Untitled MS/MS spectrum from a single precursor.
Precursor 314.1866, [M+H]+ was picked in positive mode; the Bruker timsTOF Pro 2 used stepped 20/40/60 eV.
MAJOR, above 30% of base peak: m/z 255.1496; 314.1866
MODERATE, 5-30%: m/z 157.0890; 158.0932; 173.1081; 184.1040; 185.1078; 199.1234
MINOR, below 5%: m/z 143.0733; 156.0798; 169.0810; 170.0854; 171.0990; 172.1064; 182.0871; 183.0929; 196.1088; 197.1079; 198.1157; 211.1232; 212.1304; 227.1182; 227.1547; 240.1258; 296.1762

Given [M+H]+, one obtains M = 314.1866 - 1.0073 = 313.1793 Da.
Formula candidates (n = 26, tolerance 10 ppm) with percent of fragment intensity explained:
C18H23N3O2 +0.9 ppm, 86%
C8H21F2N9O2 +2.2 ppm, 87%
C11H20FN9O +5.9 ppm, 87%
Equal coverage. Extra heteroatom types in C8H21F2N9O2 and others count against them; C18H23N3O2 stands (+0.9 ppm, RDBE 9).
Assign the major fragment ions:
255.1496 C16H19N2O+, loss of C2H5NO
212.1304 C14H16N2+, loss of C4H8NO2
211.1232 C14H15N2+, loss of C4H9NO2
199.1234 C13H15N2+, loss of C5H9NO2
197.1079 C13H13N2+, loss of C5H11NO2
185.1078 C12H13N2+, loss of C6H11NO2
173.1081 C11H13N2+, loss of C7H11NO2
157.0890 C11H11N+, loss of C7H13N2O2
143.0733 C10H9N+, loss of C8H15N2O2
Q: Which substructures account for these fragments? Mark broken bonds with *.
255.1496 *C1(O)CCCN(c2cc(CC)nc3ccccc23)C1
173.1081 *N(*)c1cc(CC)nc2ccccc12
157.0890 *c1cc(CC)nc2ccccc12
143.0733 *Cc1cc(*)c2ccccc2n1
The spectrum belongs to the C18H23N3O2 compound CCc1cc(N2CCCC(O)(CC(N)=O)C2)c2ccccc2n1.
